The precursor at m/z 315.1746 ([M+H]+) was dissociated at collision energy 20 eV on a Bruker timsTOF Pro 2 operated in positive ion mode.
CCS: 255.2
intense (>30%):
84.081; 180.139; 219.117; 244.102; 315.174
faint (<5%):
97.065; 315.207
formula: C15H26N2O3S
smiles: O=C(C1CCCC1)N1CCCC(S(=O)(=O)N2CCCC2)C1
name: 1-cyclopentanecarbonyl-3-(pyrrolidine-1-sulfonyl)piperidine
